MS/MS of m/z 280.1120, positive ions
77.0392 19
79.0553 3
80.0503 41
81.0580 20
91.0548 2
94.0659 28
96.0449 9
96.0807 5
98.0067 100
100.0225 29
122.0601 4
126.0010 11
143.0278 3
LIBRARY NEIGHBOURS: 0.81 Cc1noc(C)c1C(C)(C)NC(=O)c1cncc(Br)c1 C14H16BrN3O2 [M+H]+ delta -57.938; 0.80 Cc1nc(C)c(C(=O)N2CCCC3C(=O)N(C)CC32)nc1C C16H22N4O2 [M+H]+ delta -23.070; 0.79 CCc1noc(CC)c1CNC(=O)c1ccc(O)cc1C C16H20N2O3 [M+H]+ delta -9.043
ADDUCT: [M+H]+
CANDIDATE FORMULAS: C13H17N3O2S (+2.1 ppm), C12H19ClFNO3 (+3.5 ppm), C15H15F2NO2 (-8.5 ppm), C7H17ClF3N5O (-9.5 ppm); 23 CHNOPSFCl formulas within 10 ppm
FORMULA: C13H17N3O2S
PRECURSOR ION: C13H18N3O2S+
FRAGMENTS: 100.0225 C4H6NS+, 98.0067 C4H4NS+, 94.0659 C6H8N+, 81.0580 C5H7N+, 80.0503 C5H6N+
GROUPS: amide; thiazole
SMILES: CCC(NC(=O)c1cnc(C)s1)c1c(C)noc1C
INSTRUMENT: Bruker timsTOF Pro 2
COLLISION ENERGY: 60 eV
CCS: 167.9
